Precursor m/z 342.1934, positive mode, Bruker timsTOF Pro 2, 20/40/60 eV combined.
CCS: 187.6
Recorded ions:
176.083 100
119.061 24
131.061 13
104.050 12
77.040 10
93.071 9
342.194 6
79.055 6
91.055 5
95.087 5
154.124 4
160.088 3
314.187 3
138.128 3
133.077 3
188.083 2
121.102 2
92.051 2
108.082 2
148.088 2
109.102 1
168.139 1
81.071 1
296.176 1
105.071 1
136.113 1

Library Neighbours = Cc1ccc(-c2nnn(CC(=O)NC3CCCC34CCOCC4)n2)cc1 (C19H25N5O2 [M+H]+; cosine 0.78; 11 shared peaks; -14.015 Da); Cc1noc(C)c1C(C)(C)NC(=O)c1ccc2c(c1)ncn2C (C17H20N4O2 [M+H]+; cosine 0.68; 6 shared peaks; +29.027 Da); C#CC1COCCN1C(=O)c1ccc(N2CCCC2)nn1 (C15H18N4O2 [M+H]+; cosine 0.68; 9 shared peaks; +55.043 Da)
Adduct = [M+H]+
Formula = C18H23N5O2
Precursor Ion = C18H24N5O2+
Smiles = O=C(Cn1nnnc1-c1ccccc1)NCC1CCOC2(CCC2)C1
